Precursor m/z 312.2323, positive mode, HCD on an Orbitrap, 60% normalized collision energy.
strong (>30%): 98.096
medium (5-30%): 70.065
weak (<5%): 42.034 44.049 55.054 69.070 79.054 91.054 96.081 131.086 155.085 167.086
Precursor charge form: [M+H]+
Which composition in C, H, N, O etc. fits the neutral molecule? C21H29NO
Report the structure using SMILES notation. OC(CCN1CCCCC1)(c1ccccc1)C1CC2C=CC1C2
Molecule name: biperiden
